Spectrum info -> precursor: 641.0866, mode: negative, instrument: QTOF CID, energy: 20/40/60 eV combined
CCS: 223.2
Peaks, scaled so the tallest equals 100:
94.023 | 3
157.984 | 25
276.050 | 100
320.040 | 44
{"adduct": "[2M-H]-", "formula": "C15H12FNO4S", "smiles": "O=C(O)c1ccc(S(=O)(=O)N2CCc3ccccc32)cc1F"}
